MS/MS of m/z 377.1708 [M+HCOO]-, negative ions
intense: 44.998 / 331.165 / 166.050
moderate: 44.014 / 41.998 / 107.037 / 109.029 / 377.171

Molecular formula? C18H24N2O4
Which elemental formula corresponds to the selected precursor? C19H25N2O6-
Q: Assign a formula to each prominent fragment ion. 331.165 C18H23N2O4-; 166.050 C8H8NO3-; 107.037 C6H5NO-; 44.014 CH2NO-; 41.998 CNO-
Please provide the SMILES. CCCCOc1ccc(NC(=O)NCCC(O)c2ccoc2)cc1
Which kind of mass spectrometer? Orbitrap ID-X
CE: stepped or merged NCE 15/20/60
